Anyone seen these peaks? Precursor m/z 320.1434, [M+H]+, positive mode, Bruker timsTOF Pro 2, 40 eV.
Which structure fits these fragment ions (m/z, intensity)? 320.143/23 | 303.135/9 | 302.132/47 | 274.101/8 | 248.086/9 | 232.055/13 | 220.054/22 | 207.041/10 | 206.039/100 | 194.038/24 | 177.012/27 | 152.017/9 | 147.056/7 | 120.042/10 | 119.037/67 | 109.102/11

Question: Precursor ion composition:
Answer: C16H22N3O2S+
Question: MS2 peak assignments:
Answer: 302.132 C16H20N3OS+, 248.086 C12H14N3OS+, 232.055 C11H10N3OS+, 220.054 C10H10N3OS+, 206.039 C9H8N3OS+, 194.038 C8H8N3OS+, 177.012 C8H5N2OS+, 109.102 C8H13+
Question: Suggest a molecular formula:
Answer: C16H21N3O2S
Question: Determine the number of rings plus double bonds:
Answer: 8
Question: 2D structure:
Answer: C1N(c2nnc(-c3ccc(O)cc3)s2)CCC(O)CC1(C)C
